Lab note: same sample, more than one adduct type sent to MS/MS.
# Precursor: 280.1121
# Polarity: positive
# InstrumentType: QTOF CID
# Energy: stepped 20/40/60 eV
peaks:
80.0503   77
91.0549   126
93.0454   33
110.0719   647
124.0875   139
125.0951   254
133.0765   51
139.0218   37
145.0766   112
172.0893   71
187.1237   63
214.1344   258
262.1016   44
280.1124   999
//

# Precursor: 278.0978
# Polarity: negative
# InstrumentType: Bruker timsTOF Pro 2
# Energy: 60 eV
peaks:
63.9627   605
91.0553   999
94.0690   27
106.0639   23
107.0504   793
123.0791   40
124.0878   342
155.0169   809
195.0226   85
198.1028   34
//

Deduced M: 279.1048 from 280.1121 as [M+H]+; 279.1051 from 278.0978 as [M-H]-.
Which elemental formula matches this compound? C13H17N3O2S
Which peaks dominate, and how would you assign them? from the [M-H]- precursor, 155.0169 C7H7O2S-; 124.0878 C6H10N3-; 91.0553 C7H7-; 63.9627 O2S-
Suggested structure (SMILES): Cc1ccc(S(=O)(=O)Nc2cc(C(C)C)n[nH]2)cc1
